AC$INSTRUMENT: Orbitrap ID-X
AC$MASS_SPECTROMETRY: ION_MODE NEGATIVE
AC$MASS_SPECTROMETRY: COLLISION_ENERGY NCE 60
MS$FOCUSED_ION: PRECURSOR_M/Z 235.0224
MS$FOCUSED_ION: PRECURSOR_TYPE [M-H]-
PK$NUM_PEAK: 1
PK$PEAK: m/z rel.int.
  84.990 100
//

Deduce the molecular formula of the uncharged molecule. C9H7F3O4. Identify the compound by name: 5-methoxy-2-(trifluoromethoxy)benzoic acid. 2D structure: COc1ccc(OC(F)(F)F)c(C(=O)O)c1.
